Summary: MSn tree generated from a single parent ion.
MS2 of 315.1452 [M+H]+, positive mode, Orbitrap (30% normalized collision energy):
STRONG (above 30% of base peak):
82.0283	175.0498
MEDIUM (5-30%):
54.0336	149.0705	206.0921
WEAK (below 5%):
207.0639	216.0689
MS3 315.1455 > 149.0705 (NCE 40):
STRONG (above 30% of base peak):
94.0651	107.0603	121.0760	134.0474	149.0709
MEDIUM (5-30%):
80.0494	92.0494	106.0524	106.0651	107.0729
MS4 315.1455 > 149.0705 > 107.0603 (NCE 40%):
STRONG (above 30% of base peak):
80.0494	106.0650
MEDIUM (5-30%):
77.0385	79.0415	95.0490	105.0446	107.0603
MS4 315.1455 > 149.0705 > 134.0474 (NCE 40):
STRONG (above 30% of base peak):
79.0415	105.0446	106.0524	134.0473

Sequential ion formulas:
C16H19N4O3+ -(C8H10N2O2)-> C8H9N2O+ -(C2H2O)-> C6H7N2+
C16H19N4O3+ -(C8H10N2O2)-> C8H9N2O+ -(CH3)-> C7H6N2O+
{"formula": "C16H18N4O3", "smiles": "o1cc(CN(C)C(=O)c2ccc3[nH]c(=O)n(C)c3c2)c(CC)n1"}
